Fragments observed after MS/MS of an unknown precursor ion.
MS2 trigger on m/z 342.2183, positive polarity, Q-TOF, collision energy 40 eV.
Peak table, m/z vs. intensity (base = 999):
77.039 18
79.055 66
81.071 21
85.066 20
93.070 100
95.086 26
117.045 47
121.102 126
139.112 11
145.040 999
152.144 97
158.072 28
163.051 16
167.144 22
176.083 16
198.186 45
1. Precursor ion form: [M+H]+
2. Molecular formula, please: C20H27N3O2
3. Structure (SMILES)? CCOC1CC(N(C)C(=O)c2c[nH]c3cccnc23)C12CCCCC2
